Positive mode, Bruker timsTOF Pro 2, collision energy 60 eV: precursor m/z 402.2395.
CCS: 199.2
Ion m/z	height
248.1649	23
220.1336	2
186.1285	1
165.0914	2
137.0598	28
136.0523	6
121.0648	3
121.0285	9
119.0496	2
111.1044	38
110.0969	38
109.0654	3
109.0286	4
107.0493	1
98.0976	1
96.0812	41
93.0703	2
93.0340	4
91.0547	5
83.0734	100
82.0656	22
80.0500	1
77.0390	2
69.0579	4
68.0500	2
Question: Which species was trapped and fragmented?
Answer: [M+H]+
Question: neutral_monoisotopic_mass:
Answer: 401.2315
Question: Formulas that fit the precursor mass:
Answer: C15H28F5N7 (-1.0 ppm), C22H31N3O4 (+1.9 ppm), C18H35F3NO3P (+3.9 ppm), C22H34ClF2NO (+6.3 ppm); 58 CHNOPSFCl formulas within 10 ppm
Question: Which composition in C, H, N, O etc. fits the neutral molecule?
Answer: C22H31N3O4
Question: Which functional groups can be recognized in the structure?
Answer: tertiary amine; benzene ring; piperidine
Question: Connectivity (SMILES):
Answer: CCOc1ccccc1OCCN1CCCCC1c1nnc(C2CCOCC2)o1
